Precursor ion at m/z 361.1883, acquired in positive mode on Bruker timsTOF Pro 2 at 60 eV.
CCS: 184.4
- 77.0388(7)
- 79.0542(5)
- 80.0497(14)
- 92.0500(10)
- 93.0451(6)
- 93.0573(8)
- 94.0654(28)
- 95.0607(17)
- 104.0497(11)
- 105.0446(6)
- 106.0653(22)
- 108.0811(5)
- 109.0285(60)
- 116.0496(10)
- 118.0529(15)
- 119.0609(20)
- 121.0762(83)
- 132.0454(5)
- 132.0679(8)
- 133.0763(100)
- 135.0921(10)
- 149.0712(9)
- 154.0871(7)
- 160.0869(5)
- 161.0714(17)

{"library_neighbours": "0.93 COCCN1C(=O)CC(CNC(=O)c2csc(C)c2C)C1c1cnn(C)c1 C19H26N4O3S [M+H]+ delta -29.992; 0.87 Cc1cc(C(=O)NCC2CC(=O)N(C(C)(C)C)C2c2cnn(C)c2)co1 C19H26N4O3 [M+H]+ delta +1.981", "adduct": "[M+H]+", "formula": "C18H24N4O4", "smiles": "COCCN1C(=O)CC(CNC(=O)c2cocc2C)C1c1cnn(C)c1"}
